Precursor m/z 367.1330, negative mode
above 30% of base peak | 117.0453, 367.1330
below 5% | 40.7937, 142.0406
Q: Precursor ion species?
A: [M-H]-
Q: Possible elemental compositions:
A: C20H21ClN4O (-0.3 ppm), C16H30FO2PS2 (-1.7 ppm), C25H20O3 (-2.6 ppm), C10H24N8O3S2 (-2.7 ppm); 49 CHNOPSFCl formulas within 5 ppm
Q: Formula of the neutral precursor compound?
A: C20H21ClN4O
Q: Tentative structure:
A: Cc1ccc(Cl)cc1N1CCC(CNC(=O)c2c[nH]c3ncccc23)C1
Q: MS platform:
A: Orbitrap ID-X
Q: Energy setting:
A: merged NCE 20/45/60
